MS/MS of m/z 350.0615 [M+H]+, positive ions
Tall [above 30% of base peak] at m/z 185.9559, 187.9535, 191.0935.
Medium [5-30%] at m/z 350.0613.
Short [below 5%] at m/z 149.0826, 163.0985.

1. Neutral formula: C14H16BrN5O
2. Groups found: amide; piperazine; pyrimidine; aryl bromide
3. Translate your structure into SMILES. Cn1cc(Br)cc1C(=O)N1CCN(c2ncccn2)CC1
4. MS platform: Bruker timsTOF Pro 2
5. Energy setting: 20 eV
6. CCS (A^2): 175.3
